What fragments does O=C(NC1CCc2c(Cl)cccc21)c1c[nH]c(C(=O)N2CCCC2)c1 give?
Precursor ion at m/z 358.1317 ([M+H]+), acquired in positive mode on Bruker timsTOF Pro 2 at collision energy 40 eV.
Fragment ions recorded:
- LOW, below 5%: 191.081 [C10H11N2O2+]
- MID, 5-30%: 72.081 [C4H10N+] 94.029 [C5H4NO+] 115.055 [C9H7+] 116.062 [C9H8+] 120.008 [C6H2NO2+] 165.102 [C9H13N2O+] 208.108 [C10H14N3O2+]
- HIGH, above 30% of base peak: 98.060 [C5H8NO+] 137.035 [C6H5N2O2+] 151.031 [C9H8Cl+]
